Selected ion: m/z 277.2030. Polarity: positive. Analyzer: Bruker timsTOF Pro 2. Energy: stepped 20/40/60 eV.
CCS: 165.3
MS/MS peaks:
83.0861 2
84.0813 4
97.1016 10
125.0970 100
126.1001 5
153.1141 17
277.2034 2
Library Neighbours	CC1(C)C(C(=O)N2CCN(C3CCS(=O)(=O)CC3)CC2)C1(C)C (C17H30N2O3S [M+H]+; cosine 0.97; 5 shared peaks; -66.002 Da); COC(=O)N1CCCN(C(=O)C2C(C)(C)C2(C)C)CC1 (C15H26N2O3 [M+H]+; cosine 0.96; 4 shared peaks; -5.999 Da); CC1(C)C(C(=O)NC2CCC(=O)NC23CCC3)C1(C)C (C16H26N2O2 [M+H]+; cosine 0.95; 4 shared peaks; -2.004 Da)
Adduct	[M+H]+
Candidate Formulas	C15H24N4O (+2.6 ppm), C13H29N2O2P (-3.4 ppm), C14H29ClN2O (-4.0 ppm), C8H21FN10 (+8.2 ppm); 8 CHNOPSFCl formulas within 10 ppm
Formula	C15H24N4O
Fragments	153.1141 C7H13N4+, 125.0970 C8H13O+, 97.1016 C7H13+, 84.0813 C5H10N+
Diagnostic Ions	84.0813 = tetrahydropyridinium (piperidine type)
Groups	amide; piperidine
Smiles	n1(C2CCN(C(=O)C3C(C)(C)C3(C)C)CC2)ccnn1
